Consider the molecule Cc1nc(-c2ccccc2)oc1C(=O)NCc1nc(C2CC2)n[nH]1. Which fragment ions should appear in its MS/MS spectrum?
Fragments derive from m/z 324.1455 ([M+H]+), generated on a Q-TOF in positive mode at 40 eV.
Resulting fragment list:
- abundant (above 30% of base peak): 130.0661 [C9H8N+]; 158.0608 [C10H8NO+]
- less abundant (5-30%): 104.0504; 122.0720 [C6H8N3+]; 160.0764 [C10H10NO+]; 186.0564 [C11H8NO2+]
